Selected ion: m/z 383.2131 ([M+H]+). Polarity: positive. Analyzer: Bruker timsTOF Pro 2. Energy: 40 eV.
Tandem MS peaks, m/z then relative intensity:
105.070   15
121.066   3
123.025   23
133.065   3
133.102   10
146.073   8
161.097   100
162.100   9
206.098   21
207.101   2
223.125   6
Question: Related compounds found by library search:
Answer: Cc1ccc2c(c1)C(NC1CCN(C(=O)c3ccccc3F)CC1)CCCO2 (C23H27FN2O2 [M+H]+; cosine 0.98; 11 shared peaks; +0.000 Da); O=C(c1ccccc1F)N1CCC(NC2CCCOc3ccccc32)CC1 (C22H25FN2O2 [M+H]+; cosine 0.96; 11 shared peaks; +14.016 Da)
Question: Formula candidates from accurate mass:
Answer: C14H29F2N6O2P (+0.1 ppm), C23H27FN2O2 (+0.4 ppm), C24H31O2P (-0.9 ppm), C23H30N2OS (-5.4 ppm), C16H32FN2O5P (+6.6 ppm); 56 CHNOPSFCl formulas within 10 ppm
Question: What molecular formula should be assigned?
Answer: C23H27FN2O2
Question: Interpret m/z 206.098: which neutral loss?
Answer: C11H15NO
Question: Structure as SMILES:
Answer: Cc1ccc2c(c1)OCCCC2NC1CCN(C(=O)c2ccccc2F)CC1
